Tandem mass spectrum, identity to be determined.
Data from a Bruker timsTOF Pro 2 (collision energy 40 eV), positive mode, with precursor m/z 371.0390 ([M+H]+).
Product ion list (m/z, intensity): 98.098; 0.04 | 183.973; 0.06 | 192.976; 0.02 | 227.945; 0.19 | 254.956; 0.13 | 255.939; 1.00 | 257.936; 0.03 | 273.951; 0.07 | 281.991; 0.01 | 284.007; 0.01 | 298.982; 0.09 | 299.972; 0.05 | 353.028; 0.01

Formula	C16H16Cl2N2O2S
Groups	amide, benzene ring, morpholine, thiazole, aryl chloride
Smiles	CC1(C)CN(C(=O)c2csc(-c3ccc(Cl)c(Cl)c3)n2)CCO1
